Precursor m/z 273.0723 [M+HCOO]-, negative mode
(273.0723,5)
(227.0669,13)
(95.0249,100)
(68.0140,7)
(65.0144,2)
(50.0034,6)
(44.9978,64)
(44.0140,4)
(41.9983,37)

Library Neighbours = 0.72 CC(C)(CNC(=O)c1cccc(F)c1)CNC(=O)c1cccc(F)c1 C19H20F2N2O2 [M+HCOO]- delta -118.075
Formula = C9H12N2O5
Fragments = 227.0669 C9H11N2O5-; 95.0249 C4H3N2O-; 41.9983 CNO-
Smiles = c1cnc(=O)n(C2OC(CO)C(O)C2O)c1
Name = Zebularine
Instrument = Orbitrap ID-X, MSn scans merged into one pseudo-MS2
Collision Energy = merged NCE 15/20/40/60
